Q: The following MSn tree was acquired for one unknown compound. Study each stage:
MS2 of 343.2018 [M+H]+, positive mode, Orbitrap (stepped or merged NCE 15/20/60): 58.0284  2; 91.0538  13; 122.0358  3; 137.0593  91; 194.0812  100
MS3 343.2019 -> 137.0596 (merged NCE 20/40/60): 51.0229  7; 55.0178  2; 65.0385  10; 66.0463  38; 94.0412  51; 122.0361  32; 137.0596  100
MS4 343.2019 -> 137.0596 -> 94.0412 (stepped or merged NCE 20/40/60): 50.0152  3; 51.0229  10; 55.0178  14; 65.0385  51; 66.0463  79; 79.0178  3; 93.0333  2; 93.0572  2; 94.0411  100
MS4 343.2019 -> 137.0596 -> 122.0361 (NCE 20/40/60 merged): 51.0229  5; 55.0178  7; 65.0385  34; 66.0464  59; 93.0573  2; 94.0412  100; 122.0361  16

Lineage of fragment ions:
C20H27N2O3+ -(C12H18N2O)-> C8H9O2+ -(C2H3O)-> C6H6O+
C20H27N2O3+ -(C12H18N2O)-> C8H9O2+ -(CH3)-> C7H6O2+
1. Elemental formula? C20H26N2O3
2. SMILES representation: c1(C(CCC)NCc2ccc(OCC(N)=O)c(OC)c2)ccccc1
3. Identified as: 2-(2-methoxy-4-{[(1-phenylbutyl)amino]methyl}phenoxy)acetamide
